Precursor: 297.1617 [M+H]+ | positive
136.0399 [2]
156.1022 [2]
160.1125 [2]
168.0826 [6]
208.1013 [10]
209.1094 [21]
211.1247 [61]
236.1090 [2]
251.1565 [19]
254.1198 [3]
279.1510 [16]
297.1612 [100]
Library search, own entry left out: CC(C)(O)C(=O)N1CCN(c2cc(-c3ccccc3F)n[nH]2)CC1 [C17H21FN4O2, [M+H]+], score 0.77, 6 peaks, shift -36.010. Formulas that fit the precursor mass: C15H21FN2O3 (+2.7 ppm), C15H24ClF3 (+8.6 ppm), C12H25FN2O3S (-8.7 ppm); 25 CHNOPSFCl formulas within 10 ppm. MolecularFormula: C15H21FN2O3. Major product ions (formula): 279.1510 C15H20FN2O2+, 251.1565 C14H20FN2O+, 211.1247 C11H16FN2O+, 209.1094 C11H14FN2O+, 208.1013 C11H13FN2O+, 168.0826 C9H11FNO+. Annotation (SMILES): COc1cccc(F)c1N1CCN(C(=O)C(C)(C)O)CC1. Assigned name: 1-[4-(2-fluoro-6-methoxyphenyl)piperazin-1-yl]-2-hydroxy-2-methylpropan-1-one. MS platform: Bruker timsTOF Pro 2. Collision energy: 20 eV.
